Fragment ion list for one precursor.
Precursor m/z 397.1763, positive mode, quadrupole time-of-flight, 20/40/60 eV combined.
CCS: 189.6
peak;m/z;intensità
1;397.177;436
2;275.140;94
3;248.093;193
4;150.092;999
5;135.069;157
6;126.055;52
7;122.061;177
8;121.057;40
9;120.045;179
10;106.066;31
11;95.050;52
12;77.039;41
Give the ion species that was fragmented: [M+H]+. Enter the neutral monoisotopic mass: 396.1685. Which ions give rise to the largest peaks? 275.140 C15H19N2O3+, 248.093 C13H14NO4+, 150.092 C9H12NO+, 135.069 C8H9NO+, 126.055 C6H8NO2+, 122.061 C7H8NO+, 120.045 C7H6NO+, 95.050 C6H7O+. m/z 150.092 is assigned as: C9H12NO+. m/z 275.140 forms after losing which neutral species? C7H6O2. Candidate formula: C22H24N2O5. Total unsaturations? 12. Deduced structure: CCOc1ccccc1N1CC(C(=O)N2CCOc3cc(O)ccc3C2)CC1=O.
